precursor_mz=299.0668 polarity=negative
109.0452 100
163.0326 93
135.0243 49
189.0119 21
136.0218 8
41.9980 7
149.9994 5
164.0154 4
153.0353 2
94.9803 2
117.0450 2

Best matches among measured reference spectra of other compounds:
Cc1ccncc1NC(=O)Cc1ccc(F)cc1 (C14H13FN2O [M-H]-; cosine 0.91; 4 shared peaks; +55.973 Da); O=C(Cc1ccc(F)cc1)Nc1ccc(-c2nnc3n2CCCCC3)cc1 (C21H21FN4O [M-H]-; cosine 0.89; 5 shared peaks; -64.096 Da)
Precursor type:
[M-H]-
Formula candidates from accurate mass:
C16H13FN2OS (+2.7 ppm), C21H10F2 (-3.3 ppm), C15H18ClFOS (-3.4 ppm), C8H18ClN4O4P (-4.5 ppm); 24 CHNOPSFCl formulas within 5 ppm
Which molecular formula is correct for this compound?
C16H13FN2OS
Precursor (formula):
C16H12FN2OS-
Structure, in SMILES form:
Cc1nc2ccc(NC(=O)Cc3ccc(F)cc3)cc2s1
Instrument:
Orbitrap ID-X
Which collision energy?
NCE 60
